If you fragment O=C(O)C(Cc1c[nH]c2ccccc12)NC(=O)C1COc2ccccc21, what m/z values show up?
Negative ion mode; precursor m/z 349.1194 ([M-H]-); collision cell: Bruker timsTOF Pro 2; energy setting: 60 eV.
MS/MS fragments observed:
S, above 30% of base peak at m/z 116.051 [C8H6N-], 119.051 [C8H7O-].
M, 5-30% at m/z 74.025 [C2H4NO2-], 117.033, 128.049 [C9H6N-], 130.066 [C9H8N-], 142.067 [C10H8N-], 147.046 [C9H7O2-].
W, below 5% at m/z 93.033 [C6H5O-], 106.044 [C7H6O-], 129.058 [C9H7N-], 157.077 [C10H9N2-].
